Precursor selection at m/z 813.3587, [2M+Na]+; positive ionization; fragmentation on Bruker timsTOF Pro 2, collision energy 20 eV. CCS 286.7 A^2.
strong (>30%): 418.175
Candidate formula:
C22H25N3O4
Interpreted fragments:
418.175 C22H25N3NaO4+
